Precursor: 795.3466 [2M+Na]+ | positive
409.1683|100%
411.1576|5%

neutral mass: 386.1776
formula: C20H26N4O2S
instrument: Bruker timsTOF Pro 2
collision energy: 20 eV
ccs: 283.9
